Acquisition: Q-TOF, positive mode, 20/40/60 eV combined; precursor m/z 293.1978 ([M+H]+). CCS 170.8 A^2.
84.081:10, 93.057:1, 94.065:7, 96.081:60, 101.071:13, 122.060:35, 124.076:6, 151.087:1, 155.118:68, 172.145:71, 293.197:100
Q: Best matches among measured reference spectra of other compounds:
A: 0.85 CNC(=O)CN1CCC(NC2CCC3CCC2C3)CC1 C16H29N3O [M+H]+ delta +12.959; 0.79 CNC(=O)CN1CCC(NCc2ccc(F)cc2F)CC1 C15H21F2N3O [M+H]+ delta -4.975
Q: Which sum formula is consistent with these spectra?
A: C15H24N4O2
Q: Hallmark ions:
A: 84.081 = tetrahydropyridinium (piperidine type)
Q: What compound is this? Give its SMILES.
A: CNC(=O)CN1CCC(NCc2nc(C)ccc2O)CC1
